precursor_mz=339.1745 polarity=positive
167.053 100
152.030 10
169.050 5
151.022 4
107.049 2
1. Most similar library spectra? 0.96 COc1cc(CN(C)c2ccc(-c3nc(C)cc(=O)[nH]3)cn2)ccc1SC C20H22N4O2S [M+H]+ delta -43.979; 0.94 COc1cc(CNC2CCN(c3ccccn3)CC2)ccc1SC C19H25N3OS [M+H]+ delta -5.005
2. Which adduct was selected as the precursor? [M+H]+
3. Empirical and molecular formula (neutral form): C17H26N2O3S
4. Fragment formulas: 167.053 C9H11OS+, 152.030 C8H8OS+, 151.022 C8H7OS+
5. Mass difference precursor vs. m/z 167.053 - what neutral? C8H16N2O2
6. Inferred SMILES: S(C)c1ccc(CN(C)C(=O)NCCC2CCCO2)cc1OC
7. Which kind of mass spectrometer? Bruker timsTOF Pro 2
8. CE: 40 eV
9. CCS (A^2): 181.5
